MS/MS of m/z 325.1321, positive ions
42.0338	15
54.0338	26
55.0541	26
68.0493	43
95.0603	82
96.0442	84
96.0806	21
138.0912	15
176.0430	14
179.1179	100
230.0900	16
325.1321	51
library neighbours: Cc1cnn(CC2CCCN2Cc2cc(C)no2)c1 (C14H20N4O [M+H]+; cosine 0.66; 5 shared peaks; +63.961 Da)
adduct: [M+H]+
neutral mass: 324.1256
candidate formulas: C9H20F4N4O2S (+1.6 ppm), C14H20N4O3S (-2.4 ppm), C14H17FN4O4 (+4.4 ppm); 21 CHNOPSFCl formulas within 5 ppm
formula: C14H20N4O3S
groups: sulfone; tertiary amine; piperidine; imidazole
smiles: Cc1cc(CN2CCC(S(=O)(=O)c3nccn3C)CC2)on1
instrument: Orbitrap ID-X, MSn scans merged into one pseudo-MS2
collision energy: merged NCE 20/30/40/60
